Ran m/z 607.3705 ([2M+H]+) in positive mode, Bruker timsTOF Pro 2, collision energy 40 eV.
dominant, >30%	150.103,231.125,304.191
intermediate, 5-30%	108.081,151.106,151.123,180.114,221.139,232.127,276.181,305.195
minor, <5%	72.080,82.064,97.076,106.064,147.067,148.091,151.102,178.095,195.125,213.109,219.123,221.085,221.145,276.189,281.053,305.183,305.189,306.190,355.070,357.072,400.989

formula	C14H21N7O
fragments	304.191 C14H22N7O+, 180.114 C9H14N3O+, 150.103 C8H12N3+
smiles	CCNCc1cn(C2CCCN(c3cnn(C)c3)C2=O)nn1
